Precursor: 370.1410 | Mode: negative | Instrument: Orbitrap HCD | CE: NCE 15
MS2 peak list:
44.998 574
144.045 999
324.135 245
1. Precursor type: [M+HCOO]-
2. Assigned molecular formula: C18H19N3O3
3. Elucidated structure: Cn1cccc1C(O)CCNC(=O)c1cc(-c2ccccc2)on1
